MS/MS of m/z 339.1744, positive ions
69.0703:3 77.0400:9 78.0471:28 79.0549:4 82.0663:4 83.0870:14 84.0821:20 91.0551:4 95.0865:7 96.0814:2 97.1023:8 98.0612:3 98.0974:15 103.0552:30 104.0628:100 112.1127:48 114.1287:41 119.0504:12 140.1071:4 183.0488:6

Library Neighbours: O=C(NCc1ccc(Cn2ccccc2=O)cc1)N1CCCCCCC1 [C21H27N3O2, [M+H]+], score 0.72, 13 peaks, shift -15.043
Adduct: [M+H]+
Neutral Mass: 338.1664
Formula: C17H26N2O3S
Name: N-{[3-(methanesulfonylmethyl)phenyl]methyl}-4-methylazepane-1-carboxamide
Smiles: CC1CCCN(C(=O)NCc2cccc(CS(C)(=O)=O)c2)CC1
Instrument: Bruker timsTOF Pro 2
Collision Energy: 60 eV
Ccs: 172.2
